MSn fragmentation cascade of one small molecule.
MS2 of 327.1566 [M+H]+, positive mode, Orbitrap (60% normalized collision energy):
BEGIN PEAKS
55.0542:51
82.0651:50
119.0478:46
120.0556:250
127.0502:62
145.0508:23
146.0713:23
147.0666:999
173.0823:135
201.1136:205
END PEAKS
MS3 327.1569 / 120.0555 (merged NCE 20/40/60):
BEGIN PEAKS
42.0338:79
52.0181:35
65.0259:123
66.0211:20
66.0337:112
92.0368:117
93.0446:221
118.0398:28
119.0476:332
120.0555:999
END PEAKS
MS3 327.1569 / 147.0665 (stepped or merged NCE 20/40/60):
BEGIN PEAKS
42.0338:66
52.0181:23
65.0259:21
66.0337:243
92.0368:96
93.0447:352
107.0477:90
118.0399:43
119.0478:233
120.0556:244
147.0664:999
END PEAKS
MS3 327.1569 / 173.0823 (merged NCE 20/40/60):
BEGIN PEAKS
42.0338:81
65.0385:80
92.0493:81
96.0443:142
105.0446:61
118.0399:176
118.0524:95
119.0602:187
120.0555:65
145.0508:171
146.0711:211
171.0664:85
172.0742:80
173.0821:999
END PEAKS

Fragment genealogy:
C16H19N6O2+, minus C10H13N3O2 gives C6H6N3+
C16H19N6O2+, minus C9H12N2O2 gives C7H7N4+
C16H19N6O2+, minus C7H10N2O2 gives C9H9N4+
- What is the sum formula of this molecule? C16H18N6O2
- Annotation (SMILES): COc1cnc(OC2CCN(c3ccc4nccn4n3)CC2)nc1
